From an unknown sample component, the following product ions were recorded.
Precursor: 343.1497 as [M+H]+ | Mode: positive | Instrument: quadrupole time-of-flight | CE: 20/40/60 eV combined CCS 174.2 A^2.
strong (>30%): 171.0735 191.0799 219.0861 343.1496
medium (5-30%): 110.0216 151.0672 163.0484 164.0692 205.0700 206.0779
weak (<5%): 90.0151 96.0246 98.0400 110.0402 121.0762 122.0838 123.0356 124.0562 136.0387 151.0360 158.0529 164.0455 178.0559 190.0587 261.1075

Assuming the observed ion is [M+H]+, M is 343.1497 - 1.0073 = 342.1424 Da.
Candidates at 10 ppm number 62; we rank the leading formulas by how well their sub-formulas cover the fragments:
C14H17F3N6O +2.4 ppm, 99%
C16H23FN2O3S +3.2 ppm, 99%
C10H19N10O2P -1.7 ppm, 95%
C12H22F3N4O2P -2.4 ppm, 93%
Tie-break: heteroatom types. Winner C14H17F3N6O (+2.4 ppm, RDBE 8); runner-up C16H23FN2O3S needs more element kinds.
Proposed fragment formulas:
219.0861 C8H10F3N4+, loss of C6H8N2O
205.0700 C7H8F3N4+, loss of C7H10N2O
163.0484 C6H6F3N2+, loss of C8H12N4O
Substructures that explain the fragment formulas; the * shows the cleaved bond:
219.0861 *CN1CCn2c(nnc2CC(F)(F)F)C1
205.0700 *N1CCn2c(nnc2CC(F)(F)F)C1
Confirmed: FC(F)(F)Cc1nnc2n1CCN(Cc1noc(C3CCC3)n1)C2 (C14H17F3N6O).
